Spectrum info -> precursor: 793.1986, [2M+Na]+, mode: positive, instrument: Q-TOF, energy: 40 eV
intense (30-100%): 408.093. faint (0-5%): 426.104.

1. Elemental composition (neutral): C20H14F3N3O2
